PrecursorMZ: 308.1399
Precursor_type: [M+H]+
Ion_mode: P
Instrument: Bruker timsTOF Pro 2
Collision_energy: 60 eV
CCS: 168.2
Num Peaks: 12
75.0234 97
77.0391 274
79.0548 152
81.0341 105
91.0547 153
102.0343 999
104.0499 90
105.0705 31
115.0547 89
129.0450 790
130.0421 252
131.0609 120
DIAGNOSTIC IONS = 77.0391 = phenyl
FORMULA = C18H17N3O2
RDBE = 12
SMILES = O=C(c1nncc2ccccc12)N1CCCCC1c1ccco1
